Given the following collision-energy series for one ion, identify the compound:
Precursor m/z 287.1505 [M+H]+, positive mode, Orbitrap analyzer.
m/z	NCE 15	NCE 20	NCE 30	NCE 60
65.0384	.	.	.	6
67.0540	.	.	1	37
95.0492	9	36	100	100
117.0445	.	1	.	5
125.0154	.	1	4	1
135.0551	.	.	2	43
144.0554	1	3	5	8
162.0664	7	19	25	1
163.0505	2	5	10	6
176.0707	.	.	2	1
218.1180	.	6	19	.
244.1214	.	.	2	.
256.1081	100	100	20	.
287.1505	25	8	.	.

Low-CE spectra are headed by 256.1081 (C14H14N3O2+); high-CE spectra are headed by 95.0492 (C6H7O+).
Question: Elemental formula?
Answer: C15H18N4O2
Question: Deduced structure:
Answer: CNC(=O)C1CCCC1NC(=O)c1ccc2[nH]ccc2n1
